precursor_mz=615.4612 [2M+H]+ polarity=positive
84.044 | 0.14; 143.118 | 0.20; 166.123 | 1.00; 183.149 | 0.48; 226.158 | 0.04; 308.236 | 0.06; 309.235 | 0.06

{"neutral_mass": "307.2260", "formula": "C17H29N3O2", "precursor_ion": "C34H59N6O4+", "smiles": "O=C(NC1CCCCC1)NC1CC(=O)N(C2CCCCC2)C1", "instrument": "Bruker timsTOF Pro 2", "collision_energy": "60 eV", "ccs": "257.9"}
